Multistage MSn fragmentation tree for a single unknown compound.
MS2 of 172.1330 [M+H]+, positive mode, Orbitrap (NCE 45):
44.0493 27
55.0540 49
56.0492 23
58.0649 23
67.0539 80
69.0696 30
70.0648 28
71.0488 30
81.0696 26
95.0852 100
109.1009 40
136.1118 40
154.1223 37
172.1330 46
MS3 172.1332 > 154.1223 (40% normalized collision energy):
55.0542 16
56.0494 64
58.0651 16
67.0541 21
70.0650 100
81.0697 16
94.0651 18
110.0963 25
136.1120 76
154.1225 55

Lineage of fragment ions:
C9H18NO2+ -(H2O)-> C9H16NO+
{"formula": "C9H17NO2", "smiles": "CC1CNCCC1CCC(=O)O", "name": "3-(3-methylpiperidin-4-yl)propanoic acid"}
